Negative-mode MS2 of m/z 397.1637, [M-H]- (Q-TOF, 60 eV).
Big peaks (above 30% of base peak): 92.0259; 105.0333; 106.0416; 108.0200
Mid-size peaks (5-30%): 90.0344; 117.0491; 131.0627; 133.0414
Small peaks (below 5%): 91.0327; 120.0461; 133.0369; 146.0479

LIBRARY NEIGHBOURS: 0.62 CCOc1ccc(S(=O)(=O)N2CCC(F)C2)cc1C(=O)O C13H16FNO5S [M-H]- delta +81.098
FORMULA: C19H22N6O4
FRAGMENTS: 133.0414 C7H5N2O-; 131.0627 C8H7N2-; 108.0200 C4H2N3O-; 106.0416 C5H4N3-; 105.0333 C7H5O-; 92.0259 C4H2N3-; 90.0344 C6H4N-
SMILES: Cc1cc(C(=O)Nc2cnn(CC3CCCCN3C(=O)c3cc(C)no3)c2)on1
